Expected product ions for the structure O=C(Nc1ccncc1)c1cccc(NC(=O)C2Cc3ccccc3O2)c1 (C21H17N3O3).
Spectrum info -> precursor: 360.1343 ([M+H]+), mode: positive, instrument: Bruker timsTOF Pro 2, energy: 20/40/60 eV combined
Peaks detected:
Big peaks (>30%): 96.045	266.082	360.135
Mid-size peaks (5-30%): 91.055	119.050	132.045	147.045	167.074
Ion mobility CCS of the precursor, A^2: 199.3
